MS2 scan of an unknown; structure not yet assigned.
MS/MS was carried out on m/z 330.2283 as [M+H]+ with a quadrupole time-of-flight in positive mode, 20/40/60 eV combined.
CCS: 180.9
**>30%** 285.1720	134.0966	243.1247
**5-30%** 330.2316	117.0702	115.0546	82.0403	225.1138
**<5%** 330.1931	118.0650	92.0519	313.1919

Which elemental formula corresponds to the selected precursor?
C18H28N5O+
Peak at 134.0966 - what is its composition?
C9H12N+
Empirical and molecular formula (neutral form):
C18H27N5O
Can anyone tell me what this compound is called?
N-[2-(dimethylamino)-2-(4-methylphenyl)ethyl]-2-[4-(propan-2-yl)-4H-1,2,4-triazol-3-yl]acetamide
Suggested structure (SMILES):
Cc1ccc(C(CNC(=O)Cc2nncn2C(C)C)N(C)C)cc1
